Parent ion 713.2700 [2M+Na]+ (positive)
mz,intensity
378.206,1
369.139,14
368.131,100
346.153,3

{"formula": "C17H17F2N5O", "instrument": "Bruker timsTOF Pro 2", "collision_energy": "20 eV", "ccs": "258.3"}
